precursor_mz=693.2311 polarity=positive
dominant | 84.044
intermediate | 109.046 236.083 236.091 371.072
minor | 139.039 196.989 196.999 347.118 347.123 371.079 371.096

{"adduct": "[2M+H]+", "neutral_mass": "346.1129", "formula": "C18H16F2N2O3", "smiles": "O=C1CCC(C(=O)Nc2ccc(OCc3cccc(F)c3)c(F)c2)N1", "instrument": "Bruker timsTOF Pro 2", "collision_energy": "60 eV", "ccs": "240.4"}
